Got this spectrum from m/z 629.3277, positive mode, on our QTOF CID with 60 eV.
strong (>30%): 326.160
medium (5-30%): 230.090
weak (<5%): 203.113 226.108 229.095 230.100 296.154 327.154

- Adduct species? [2M+Na]+
- Monoisotopic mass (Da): 303.1695
- Assigned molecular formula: C15H21N5O2
- Note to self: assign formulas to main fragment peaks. 326.160 C15H21N5NaO2+; 230.090 C10H13N3NaO2+
- Structure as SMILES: CCn1ccnc1C1OCCCC1C(=O)Nc1ccn(C)n1
